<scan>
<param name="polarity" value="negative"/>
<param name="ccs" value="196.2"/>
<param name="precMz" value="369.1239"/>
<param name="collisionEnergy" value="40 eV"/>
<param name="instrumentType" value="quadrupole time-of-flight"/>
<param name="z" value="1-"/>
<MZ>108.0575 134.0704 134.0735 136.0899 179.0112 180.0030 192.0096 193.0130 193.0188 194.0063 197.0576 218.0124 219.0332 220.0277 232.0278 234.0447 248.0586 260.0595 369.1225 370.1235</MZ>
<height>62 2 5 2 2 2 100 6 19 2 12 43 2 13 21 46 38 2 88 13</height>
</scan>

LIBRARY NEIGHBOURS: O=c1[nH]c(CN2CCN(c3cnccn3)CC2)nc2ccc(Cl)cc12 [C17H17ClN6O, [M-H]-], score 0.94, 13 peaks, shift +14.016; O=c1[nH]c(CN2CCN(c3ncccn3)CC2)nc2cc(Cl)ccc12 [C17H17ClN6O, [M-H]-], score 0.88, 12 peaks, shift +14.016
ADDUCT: [M-H]-
FORMULA: C18H19ClN6O
SMILES: Cc1nccc(N2CCN(Cc3nc4ccc(Cl)cc4c(=O)[nH]3)CC2)n1
NAME: 6-chloro-2-{[4-(2-methylpyrimidin-4-yl)piperazin-1-yl]methyl}-3,4-dihydroquinazolin-4-one
